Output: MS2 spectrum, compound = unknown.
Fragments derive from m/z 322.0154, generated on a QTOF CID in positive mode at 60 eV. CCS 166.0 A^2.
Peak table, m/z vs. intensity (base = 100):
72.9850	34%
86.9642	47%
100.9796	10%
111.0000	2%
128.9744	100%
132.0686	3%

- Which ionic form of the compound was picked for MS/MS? [M+H]+
- Neutral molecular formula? C14H9Cl2N3O2
- Structure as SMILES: O=C(Nc1ccnn1-c1ccc(Cl)cc1)c1ccoc1Cl
